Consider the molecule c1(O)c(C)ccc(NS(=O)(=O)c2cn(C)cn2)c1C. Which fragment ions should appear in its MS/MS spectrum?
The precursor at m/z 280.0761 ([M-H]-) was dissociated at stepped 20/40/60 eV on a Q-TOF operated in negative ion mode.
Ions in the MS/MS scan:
S > 30 %: 145.008 / 280.077
M 5–30 %: 81.047 / 134.061 / 135.069
Collision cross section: 167.1
